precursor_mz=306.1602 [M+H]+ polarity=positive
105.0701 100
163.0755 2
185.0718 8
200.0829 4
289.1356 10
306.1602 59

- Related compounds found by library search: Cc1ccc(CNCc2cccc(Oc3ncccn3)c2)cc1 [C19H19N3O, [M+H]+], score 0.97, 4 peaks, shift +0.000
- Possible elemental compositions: C19H19N3O (+0.4 ppm), C11H21ClFN7 (-0.6 ppm), C13H24ClF4N (-1.4 ppm), C11H23N5O3S (+2.5 ppm), C7H22F2N7O2P (-3.7 ppm); 10 CHNOPSFCl formulas within 5 ppm
- Formula: C19H19N3O
- PRECURSOR_FORMULA: C19H20N3O+
- Assign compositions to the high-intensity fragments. 289.1356 C19H17N2O+; 185.0718 C11H9N2O+; 105.0701 C8H9+
- Losses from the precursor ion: H3N (ammonia) to 289.1356
- Translate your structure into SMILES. Cc1ccc(C)c(C(=O)NCc2ccc(-n3ccnc3)cc2)c1
- Best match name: N-{[4-(1H-IMIDAZOL-1-YL)PHENYL]METHYL}-2,5-DIMETHYLBENZAMIDE
- MS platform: Orbitrap ID-X
- Which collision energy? NCE 20
